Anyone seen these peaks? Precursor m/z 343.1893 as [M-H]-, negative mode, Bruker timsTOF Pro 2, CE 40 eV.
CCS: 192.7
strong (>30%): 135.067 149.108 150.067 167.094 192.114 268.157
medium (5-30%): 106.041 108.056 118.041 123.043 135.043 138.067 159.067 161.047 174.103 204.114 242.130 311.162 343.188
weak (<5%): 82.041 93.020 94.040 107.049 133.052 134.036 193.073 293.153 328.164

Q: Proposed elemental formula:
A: C17H24N6O2
Q: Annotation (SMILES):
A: COC1CC(c2ncn[nH]2)N(C(=O)c2cc(C3CCCCC3)n[nH]2)C1
